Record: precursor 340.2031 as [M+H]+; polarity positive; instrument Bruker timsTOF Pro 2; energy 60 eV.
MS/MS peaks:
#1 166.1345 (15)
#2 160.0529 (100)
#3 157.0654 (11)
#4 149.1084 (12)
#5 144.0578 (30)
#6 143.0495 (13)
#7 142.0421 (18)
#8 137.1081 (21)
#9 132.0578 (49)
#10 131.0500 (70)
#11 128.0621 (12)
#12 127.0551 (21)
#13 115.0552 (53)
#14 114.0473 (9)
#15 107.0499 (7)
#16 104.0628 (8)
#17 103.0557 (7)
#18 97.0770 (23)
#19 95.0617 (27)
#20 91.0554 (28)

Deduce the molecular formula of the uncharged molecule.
C20H25N3O2
Proposed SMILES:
c1ccc(C2CC2C(=O)N2CCCC(c3cc(C)[nH]n3)C2)cc1OC
Compound:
1-[2-(3-methoxyphenyl)cyclopropanecarbonyl]-3-(5-methyl-1H-pyrazol-3-yl)piperidine
